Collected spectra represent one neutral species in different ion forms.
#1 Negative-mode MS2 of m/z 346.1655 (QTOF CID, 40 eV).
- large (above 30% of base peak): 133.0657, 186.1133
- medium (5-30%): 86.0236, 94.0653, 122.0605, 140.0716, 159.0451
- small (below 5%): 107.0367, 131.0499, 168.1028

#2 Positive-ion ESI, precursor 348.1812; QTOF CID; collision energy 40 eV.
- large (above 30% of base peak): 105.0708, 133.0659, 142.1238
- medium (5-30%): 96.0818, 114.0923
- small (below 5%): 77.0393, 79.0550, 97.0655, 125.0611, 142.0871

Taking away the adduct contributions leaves 347.1728 from 346.1655 as [M-H]-; 347.1739 from 348.1812 as [M+H]+.
Formula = C19H25NO5
Fragments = from the [M-H]- precursor, 186.1133 C9H16NO3-, 140.0716 C7H10NO2-, 133.0657 C9H9O-, 122.0605 C7H8NO-, 94.0653 C6H8N-
Smiles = CCOC1CC(NC(=O)C2CCOc3ccccc32)(C(=O)O)C1(C)C
